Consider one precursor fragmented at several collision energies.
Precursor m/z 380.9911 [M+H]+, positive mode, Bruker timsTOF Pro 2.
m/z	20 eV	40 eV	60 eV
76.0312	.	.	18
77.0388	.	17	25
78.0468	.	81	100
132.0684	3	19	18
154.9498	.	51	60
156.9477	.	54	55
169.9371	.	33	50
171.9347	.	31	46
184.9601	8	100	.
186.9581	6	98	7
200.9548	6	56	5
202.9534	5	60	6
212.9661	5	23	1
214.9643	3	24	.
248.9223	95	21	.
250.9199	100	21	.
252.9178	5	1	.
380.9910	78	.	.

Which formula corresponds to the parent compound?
C15H13BrN2O3S
Proposed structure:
COc1cc(S(=O)(=O)n2c(C)nc3ccccc32)ccc1Br
What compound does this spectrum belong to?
1-(4-bromo-3-methoxybenzenesulfonyl)-2-methyl-1H-1,3-benzodiazole
